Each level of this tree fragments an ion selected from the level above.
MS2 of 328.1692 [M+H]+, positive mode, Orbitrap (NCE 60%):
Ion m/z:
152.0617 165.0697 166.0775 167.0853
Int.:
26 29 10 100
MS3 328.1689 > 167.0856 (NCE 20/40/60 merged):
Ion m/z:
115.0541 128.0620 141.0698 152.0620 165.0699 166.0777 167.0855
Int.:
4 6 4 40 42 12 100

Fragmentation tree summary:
C23H22NO+ -(C10H11NO)-> C13H11+
formula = C23H21NO
smiles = O=C(NC(c1ccccc1)c1ccccc1)C1CC1c1ccccc1
